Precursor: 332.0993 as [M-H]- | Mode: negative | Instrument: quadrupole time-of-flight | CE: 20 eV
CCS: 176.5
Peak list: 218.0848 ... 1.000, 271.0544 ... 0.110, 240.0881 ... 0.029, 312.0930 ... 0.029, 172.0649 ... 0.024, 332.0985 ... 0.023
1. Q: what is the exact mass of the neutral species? 333.1060
2. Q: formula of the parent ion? C15H15FN5OS-
3. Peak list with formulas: 271.0544 C12H9N5OS-; 218.0848 C10H9FN5-
4. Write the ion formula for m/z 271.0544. C12H9N5OS-
5. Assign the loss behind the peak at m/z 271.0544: C3H6F
6. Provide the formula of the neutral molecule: C15H16FN5OS
7. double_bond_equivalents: 10
8. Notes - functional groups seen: amide, thioether, benzene ring, aryl fluoride
9. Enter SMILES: C=CCSCC(=O)Nc1cc(-n2nnnc2C2CC2)ccc1F
